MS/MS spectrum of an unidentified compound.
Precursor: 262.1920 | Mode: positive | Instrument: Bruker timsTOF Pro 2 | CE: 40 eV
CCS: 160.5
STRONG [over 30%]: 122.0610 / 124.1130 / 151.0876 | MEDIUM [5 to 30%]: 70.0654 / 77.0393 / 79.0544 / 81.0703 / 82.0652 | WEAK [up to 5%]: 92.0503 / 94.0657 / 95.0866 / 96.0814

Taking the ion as [M+H]+, the neutral mass is 262.1920 - 1.0073 = 261.1847 Da.
The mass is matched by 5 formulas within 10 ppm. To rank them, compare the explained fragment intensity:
C15H23N3O +2.3 ppm, 98%
C8H20FN9 +8.2 ppm, 52%
C12H24FN3O2 -2.0 ppm, 46%
With C15H23N3O, the peak at m/z 122.0610 becomes C7H8NO+; with C8H20FN9 it stays unassigned.
The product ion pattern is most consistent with C15H23N3O (mass error +2.3 ppm, RDBE 6).
Main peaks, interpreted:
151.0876 C8H11N2O+, loss of C7H13N
124.1130 C8H14N+, loss of C7H10N2O
122.0610 C7H8NO+, loss of C8H16N2
79.0544 C6H7+, loss of C9H17N3O
70.0654 C4H8N+, loss of C11H16N2O
Parts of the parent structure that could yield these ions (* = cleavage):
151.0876 *CNCc1cccc(OC)n1
124.1130 *CC1CN2CCC1CC2
122.0610 *Cc1cccc(OC)n1
The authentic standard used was ({1-azabicyclo[2.2.2]octan-3-yl}methyl)[(6-methoxypyridin-2-yl)methyl]amine, C15H23N3O, SMILES C1CN2CCC1C(CNCc1cccc(OC)n1)C2.
